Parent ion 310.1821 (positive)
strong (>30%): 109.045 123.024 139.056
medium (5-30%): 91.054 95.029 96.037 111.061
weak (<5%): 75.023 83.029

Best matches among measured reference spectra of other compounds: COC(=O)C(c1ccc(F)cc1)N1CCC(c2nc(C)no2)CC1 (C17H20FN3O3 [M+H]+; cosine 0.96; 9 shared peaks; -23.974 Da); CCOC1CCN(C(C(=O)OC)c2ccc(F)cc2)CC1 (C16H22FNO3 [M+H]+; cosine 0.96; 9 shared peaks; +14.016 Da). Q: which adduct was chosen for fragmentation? [M+H]+. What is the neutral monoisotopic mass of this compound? 309.1740. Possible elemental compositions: C17H24FNO3 (+2.6 ppm), C13H23N7S (+4.1 ppm), C20H23NO2 (+6.3 ppm), C10H21F2N7O2 (+7.6 ppm), C12H27N3O4S (+8.4 ppm); 19 CHNOPSFCl formulas within 10 ppm. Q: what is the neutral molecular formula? C17H24FNO3. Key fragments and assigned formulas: 139.056 C8H8FO+; 123.024 C7H4FO+; 109.045 C7H6F+. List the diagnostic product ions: 109.045 = fluorobenzyl, 91.054 = benzyl/tropylium. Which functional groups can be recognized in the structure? ester; methoxy; tertiary amine; benzene ring; aryl fluoride. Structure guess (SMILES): COC(=O)C(c1ccc(F)cc1)N(C)CCC1CCOCC1. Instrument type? Bruker timsTOF Pro 2. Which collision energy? 60 eV. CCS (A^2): 174.6.
